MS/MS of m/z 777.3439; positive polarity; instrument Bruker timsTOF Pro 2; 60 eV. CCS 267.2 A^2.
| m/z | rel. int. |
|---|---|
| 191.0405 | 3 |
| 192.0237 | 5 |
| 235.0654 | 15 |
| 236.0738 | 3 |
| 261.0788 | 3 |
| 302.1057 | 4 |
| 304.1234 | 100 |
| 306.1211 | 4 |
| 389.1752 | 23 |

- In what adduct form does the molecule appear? [2M+H]+
- Uncharged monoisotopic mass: 388.1681
- What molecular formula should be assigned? C18H24N6O2S
- Elucidated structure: CC(C(=O)NC1CC1)N1CCN(C(=O)c2csc(-c3cnn(C)c3)n2)CC1
